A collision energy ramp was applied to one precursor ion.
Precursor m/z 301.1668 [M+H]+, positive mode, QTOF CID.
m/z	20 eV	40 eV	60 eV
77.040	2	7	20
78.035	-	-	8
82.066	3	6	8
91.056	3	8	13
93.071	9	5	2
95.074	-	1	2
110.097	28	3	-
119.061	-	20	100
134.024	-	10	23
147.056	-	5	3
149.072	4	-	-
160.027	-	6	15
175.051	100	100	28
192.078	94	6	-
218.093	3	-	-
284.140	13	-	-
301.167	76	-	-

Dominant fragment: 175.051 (C9H7N2O2+) at low energy, 119.061 (C7H7N2+) at high energy.
1. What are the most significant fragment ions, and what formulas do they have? 284.140 C16H18N3O2+, 192.078 C9H10N3O2+, 175.051 C9H7N2O2+, 160.027 C8H4N2O2+, 134.024 C7H4NO2+, 119.061 C7H7N2+, 110.097 C7H12N+, 91.056 C7H7+
2. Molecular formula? C16H20N4O2
3. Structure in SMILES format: Cn1cc(-c2ccoc2C(=O)NC2CC(N)C23CCC3)cn1
4. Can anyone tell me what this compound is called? N-{3-aminospiro[3.3]heptan-1-yl}-3-(1-methyl-1H-pyrazol-4-yl)furan-2-carboxamide
